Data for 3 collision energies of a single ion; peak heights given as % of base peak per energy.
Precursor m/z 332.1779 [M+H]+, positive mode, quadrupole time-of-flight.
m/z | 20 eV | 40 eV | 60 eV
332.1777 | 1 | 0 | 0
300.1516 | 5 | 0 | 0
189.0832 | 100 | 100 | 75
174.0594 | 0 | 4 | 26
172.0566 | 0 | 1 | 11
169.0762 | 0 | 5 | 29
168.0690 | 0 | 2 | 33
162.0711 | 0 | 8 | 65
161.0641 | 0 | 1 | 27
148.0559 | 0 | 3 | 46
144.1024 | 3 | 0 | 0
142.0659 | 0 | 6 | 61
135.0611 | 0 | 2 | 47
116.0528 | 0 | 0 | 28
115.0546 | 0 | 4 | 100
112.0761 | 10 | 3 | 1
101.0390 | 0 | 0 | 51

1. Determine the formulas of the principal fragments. 189.0832 C11H10FN2+, 174.0594 C10H7FN2+, 172.0566 C11H7FN+, 169.0762 C11H9N2+, 162.0711 C10H9FN+, 161.0641 C10H8FN+, 148.0559 C9H7FN+, 112.0761 C6H10NO+
2. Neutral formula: C18H22FN3O2
3. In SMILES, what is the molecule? COCC1(CC(=O)NC(C)c2ccc(-n3cccn3)c(F)c2)CC1
